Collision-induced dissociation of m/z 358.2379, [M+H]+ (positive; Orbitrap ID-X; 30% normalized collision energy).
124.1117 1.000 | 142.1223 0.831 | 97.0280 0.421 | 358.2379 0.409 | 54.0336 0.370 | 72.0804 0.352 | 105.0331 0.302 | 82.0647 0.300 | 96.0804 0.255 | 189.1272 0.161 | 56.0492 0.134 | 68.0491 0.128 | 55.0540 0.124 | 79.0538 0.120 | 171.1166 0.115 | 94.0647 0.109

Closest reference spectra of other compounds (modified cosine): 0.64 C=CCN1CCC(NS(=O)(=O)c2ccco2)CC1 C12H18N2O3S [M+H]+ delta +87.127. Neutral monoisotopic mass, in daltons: 357.2304. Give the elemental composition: C22H31NO3. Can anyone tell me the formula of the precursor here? C22H32NO3+. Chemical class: Benzenoids > Benzene and substituted derivatives. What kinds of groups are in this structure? ester; alcohol; tertiary amine; benzene ring; alkyne. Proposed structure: CCN(CC)CC#CCOC(=O)C(O)(c1ccccc1)C1CCCCC1. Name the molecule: oxybutynin.
